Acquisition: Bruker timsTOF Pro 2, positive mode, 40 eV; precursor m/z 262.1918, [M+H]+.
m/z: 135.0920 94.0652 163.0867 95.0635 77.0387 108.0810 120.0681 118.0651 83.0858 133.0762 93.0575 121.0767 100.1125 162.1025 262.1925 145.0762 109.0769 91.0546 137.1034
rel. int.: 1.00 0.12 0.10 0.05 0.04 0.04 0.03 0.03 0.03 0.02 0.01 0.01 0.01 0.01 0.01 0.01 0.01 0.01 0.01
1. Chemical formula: C15H23N3O
2. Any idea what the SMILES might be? Cc1n[nH]c2c1CC(C(=O)NCC1CCCC1)CC2
3. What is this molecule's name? N-(cyclopentylmethyl)-3-methyl-4,5,6,7-tetrahydro-1H-indazole-5-carboxamide
